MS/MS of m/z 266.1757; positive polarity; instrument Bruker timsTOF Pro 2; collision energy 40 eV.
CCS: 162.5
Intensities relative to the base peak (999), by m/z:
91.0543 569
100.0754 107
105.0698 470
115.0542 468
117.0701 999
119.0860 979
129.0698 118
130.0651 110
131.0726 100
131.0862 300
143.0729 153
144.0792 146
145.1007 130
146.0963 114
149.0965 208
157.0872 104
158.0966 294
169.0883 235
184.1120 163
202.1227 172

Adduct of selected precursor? [M+H]+. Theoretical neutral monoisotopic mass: 265.1678. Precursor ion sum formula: C15H24NO3+. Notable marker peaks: 91.0543 = benzyl/tropylium. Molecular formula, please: C15H23NO3. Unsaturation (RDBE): 5. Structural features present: methoxy, tertiary amine, benzene ring, morpholine. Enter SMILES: COC(CN1CCOC(c2ccccc2C)C1)OC.
